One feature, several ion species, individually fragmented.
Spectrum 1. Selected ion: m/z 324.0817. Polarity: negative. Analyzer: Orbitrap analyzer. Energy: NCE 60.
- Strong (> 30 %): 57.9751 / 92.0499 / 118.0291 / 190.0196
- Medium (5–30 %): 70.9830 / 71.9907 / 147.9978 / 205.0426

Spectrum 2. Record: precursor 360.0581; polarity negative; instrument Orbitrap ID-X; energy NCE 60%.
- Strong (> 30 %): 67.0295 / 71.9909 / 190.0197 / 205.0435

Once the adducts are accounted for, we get 325.0890 from 324.0817 as [M-H]-, 325.0887 from 360.0581 as [M+Cl]-.
formula	C17H15N3O2S
fragments	from the [M-H]- precursor, 92.0499 C6H6N-
smiles	COc1ccc(-c2csc(NC(=O)Nc3ccccc3)n2)cc1
